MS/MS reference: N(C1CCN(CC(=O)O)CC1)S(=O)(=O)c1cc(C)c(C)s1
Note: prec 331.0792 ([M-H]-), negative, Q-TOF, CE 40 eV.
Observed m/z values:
m/z	int [%]	assignment
287.0907	44.5	C12H19N2O2S2-
273.0744	12.6	C11H17N2O2S2-
230.0319	32.8	C9H12NO2S2-
216.0169	3.3	C8H10NO2S2-
190.0007	100.0	C6H8NO2S2-
174.9894	22.1	C6H7O2S2-
157.0985	4.6	C7H13N2O2-
125.0304	7.9
111.0931	2.3	C6H11N2-
111.0279	92.6	C6H7S-
77.9660	13.1	NO2S-
63.9619	4.6	O2S-
CCS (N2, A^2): 174.7
